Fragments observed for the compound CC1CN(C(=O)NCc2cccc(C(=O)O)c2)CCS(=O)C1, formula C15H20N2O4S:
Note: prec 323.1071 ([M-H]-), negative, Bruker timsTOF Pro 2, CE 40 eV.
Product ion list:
# small peaks, <5%
247.1100 [C13H15N2O3-], 85.0410 [C3H5N2O-], 77.0398 [C6H5-], 96.0461 [C5H6NO-], 148.0749, 271.1063
# mid-size peaks, 5-30%
74.9910 [C2H3OS-], 175.0880 [C10H11N2O-], 72.9994 [C2H3NS-], 137.0710, 219.0772 [C11H11N2O3-], 128.0524 [C6H10NS-], 164.0173, 134.0365 [C8H6O2-], 102.0351 [C7H4N-], 148.0402 [C8H6NO2-]
# big peaks, >30%
132.0448 [C8H6NO-], 176.0349 [C9H6NO3-], 73.0123 [C3H5S-], 104.0505 [C7H6N-]
Ion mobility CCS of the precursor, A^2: 174.1
